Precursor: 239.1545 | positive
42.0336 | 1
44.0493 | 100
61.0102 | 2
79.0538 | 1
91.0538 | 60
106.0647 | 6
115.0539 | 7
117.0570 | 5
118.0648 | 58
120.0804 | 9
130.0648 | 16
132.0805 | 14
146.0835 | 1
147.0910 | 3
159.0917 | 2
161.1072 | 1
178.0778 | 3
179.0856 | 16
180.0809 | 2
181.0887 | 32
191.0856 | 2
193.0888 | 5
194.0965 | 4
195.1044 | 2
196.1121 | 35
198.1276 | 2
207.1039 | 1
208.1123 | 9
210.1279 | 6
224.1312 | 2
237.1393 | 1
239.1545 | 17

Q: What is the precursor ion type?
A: [M+H]+
Q: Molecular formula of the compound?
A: C16H18N2
Q: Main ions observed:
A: 196.1121 C14H14N+; 181.0887 C13H11N+; 118.0648 C8H8N+; 91.0538 C7H7+; 44.0493 C2H6N+
Q: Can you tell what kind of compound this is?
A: Organoheterocyclic compounds > Tetrahydroisoquinolines > 4-phenyltetrahydroisoquinolines
Q: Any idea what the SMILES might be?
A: c1ccc2c(c1N)CN(C)CC2c1ccccc1
Q: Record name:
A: Nomifensine
Q: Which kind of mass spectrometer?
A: Orbitrap ID-X
Q: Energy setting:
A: NCE 45%
